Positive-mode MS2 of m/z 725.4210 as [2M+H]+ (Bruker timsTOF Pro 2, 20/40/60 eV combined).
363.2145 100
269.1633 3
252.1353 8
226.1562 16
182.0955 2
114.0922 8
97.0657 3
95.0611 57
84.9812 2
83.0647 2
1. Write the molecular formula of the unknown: C17H26N6O3
2. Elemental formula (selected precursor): C34H53N12O6+
3. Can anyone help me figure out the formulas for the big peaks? 363.2145 C17H27N6O3+, 252.1353 C12H18N3O3+, 226.1562 C11H20N3O2+, 114.0922 C6H12NO+, 95.0611 C5H7N2+
4. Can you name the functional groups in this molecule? urea, pyrazole
5. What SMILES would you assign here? Cc1n[nH]cc1CNC(=O)NC(c1nc(C(C)C)no1)C1CCOCC1
